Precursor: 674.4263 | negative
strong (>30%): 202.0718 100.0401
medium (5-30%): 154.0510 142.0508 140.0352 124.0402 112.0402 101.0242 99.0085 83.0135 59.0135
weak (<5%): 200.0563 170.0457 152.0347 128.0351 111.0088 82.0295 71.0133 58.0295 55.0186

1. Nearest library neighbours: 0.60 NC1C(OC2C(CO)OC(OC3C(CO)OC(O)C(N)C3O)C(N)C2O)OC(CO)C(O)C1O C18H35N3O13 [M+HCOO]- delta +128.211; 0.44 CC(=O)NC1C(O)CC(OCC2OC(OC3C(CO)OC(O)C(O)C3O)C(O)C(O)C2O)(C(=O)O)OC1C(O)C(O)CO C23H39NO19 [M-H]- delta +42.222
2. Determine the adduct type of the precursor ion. [M-H]-
3. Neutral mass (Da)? 675.4346
4. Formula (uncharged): C38H61NO9
5. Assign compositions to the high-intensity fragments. 202.0718 C8H12NO5-, 112.0402 C5H6NO2-, 101.0242 C4H5O3-, 100.0401 C4H6NO2-, 83.0135 C4H3O2-
6. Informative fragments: 59.0135 = acetate or sugar cross-ring ion
7. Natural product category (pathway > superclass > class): Terpenoids / Triterpenoids / Oleanane triterpenoids
8. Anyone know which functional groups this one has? carboxylic acid; amide; alcohol; glycoside
9. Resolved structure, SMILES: CC(=O)NC1C(OC2CCC3(C)C(CCC4(C)C3CC=C3C5CC(C)(C)CCC5(C(=O)O)C(O)CC34C)C2(C)C)OC(CO)C(O)C1O
10. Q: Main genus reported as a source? Tetrapleura
11. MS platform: Orbitrap ID-X
12. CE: 45% (normalized)
